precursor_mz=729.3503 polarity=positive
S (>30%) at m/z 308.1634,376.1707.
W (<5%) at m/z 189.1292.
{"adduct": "[2M+Na]+", "neutral_mass": "353.1803", "formula": "C19H25F2NO3", "smiles": "COc1cc(C2(C(=O)N3CCC(OC(F)F)C3)CCCC2)ccc1C", "instrument": "Bruker timsTOF Pro 2", "collision_energy": "60 eV", "ccs": "269.1"}
